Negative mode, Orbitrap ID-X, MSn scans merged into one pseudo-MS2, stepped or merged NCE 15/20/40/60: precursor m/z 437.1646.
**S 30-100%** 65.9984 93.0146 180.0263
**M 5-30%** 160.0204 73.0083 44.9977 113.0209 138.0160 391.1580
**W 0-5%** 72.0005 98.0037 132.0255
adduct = [M+HCOO]-
neutral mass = 392.1660
formula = C19H22F2N4O3
smiles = C(C)(C)C(=O)N1CCN(C(=O)NCc2cc(-c3ccc(F)cc3F)on2)CC1
